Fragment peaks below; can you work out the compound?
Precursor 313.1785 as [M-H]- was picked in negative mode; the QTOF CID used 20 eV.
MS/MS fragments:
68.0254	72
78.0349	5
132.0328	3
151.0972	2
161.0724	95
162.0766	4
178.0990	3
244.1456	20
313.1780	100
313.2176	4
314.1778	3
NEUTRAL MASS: 314.1855
FORMULA: C16H22N6O
GROUPS: urea, pyridine, piperidine
SMILES: CCC(NC(=O)N1CCCC(n2cncn2)C1)c1ccncc1
